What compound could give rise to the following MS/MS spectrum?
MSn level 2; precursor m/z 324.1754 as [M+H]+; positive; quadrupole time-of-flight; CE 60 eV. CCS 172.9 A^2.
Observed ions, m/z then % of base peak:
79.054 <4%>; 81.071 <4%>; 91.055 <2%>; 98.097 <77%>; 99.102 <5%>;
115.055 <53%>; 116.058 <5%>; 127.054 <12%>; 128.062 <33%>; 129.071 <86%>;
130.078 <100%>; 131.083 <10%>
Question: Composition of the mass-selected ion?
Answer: C16H26N3O2S+
Question: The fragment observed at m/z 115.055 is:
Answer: C9H7+
Question: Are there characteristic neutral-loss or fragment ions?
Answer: 91.055 = benzyl/tropylium
Question: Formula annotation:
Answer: C16H25N3O2S
Question: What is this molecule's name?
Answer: 8-[(azepan-3-yl)amino]-5,6,7,8-tetrahydronaphthalene-2-sulfonamide
Question: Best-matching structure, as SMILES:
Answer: NS(=O)(=O)c1ccc2c(c1)C(NC1CCCCNC1)CCC2
